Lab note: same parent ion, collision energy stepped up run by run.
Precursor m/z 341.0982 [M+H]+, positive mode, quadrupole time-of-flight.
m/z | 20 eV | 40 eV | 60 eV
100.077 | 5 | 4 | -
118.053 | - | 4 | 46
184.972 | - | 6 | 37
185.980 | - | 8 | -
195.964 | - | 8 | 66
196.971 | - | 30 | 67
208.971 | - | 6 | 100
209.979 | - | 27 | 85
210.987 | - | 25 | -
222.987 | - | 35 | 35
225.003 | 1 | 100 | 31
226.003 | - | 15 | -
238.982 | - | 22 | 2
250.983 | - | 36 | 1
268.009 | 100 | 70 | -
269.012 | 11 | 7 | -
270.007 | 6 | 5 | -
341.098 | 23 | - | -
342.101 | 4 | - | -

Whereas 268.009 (C10H11BrN3O+) is the most intense fragment under gentle conditions, 208.971 (C8H6BrN2+) prevails under harsh ones.
formula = C14H21BrN4O
smiles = CC(C)N(C)C(=O)N1CCCC(c2ncc(Br)cn2)C1
